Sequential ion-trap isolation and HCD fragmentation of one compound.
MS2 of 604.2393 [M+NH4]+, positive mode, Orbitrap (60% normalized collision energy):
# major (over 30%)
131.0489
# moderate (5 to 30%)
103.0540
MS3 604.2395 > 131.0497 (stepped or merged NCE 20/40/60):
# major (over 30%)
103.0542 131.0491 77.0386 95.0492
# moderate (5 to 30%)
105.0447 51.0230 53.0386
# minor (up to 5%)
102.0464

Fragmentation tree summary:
C30H38NO12+ -(C21H31NO11)-> C9H7O+
Molecular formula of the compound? C30H34O12
Q: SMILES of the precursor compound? CC1OC(OCC2OC(OC(=O)C=Cc3ccccc3)C(O)C(O)C2O)C(OC(=O)C=Cc2ccccc2)C(O)C1O
